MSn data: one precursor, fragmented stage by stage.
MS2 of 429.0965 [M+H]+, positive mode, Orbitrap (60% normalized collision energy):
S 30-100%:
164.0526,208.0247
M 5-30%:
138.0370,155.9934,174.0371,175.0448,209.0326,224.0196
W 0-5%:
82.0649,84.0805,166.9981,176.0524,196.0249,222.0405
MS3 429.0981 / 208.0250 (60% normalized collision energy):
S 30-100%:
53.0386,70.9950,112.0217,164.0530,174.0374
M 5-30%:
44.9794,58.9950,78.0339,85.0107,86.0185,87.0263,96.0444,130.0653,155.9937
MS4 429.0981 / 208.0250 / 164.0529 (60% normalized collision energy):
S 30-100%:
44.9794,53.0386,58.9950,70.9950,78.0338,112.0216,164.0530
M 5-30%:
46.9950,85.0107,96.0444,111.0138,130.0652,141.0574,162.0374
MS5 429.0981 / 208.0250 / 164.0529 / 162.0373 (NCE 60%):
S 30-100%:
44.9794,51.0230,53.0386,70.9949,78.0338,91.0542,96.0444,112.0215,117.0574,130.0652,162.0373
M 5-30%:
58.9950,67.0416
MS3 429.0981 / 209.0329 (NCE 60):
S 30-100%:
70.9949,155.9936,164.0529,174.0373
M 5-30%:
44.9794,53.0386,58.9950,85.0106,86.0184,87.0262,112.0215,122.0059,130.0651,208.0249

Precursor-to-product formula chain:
C18H25N2O4S3+, minus C8H15NO4S gives C10H10NS2+, minus CS gives C9H10NS+, minus H2 gives C9H8NS+
C18H25N2O4S3+, minus C8H14NO4S gives C10H11NS2+
- Identify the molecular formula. C18H24N2O4S3
- Output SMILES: CCOC(=O)C1CCCN(S(=O)(=O)c2cc(-c3nc(C)c(C)s3)sc2C)C1
- Substance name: ETHYL 1-{[5-(4,5-DIMETHYL-1,3-THIAZOL-2-YL)-2-METHYLTHIOPHEN-3-YL]SULFONYL}PIPERIDINE-3-CARBOXYLATE
